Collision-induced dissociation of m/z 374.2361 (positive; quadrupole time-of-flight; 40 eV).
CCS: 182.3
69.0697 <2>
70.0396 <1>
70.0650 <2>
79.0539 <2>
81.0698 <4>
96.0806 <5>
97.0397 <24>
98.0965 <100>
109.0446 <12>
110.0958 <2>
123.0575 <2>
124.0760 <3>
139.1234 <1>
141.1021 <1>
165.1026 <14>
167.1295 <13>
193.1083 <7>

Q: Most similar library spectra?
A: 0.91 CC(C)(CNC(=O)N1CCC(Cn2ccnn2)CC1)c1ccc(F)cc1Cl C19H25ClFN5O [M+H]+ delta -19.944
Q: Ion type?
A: [M+H]+
Q: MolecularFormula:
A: C20H28FN5O
Q: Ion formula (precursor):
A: C20H29FN5O+
Q: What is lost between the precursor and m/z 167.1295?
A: C12H14FNO
Q: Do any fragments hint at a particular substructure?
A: 109.0446 = fluorobenzyl
Q: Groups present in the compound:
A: urea, benzene ring, piperidine, aryl fluoride
Q: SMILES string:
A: CC(C)C(Cc1ccc(F)cc1)NC(=O)N1CCC(Cn2ccnn2)CC1
